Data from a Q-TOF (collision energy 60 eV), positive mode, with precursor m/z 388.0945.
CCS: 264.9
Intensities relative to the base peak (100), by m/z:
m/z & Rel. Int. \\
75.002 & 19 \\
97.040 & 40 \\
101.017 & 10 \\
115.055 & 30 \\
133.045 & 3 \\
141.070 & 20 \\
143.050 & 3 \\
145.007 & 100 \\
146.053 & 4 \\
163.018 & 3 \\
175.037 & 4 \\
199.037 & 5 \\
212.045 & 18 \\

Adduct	[M+H]+
Formula	C16H16F3N3O3S
Smiles	Cn1ccc(S(=O)(=O)N2CC=C(c3cccc(OC(F)(F)F)c3)CC2)n1
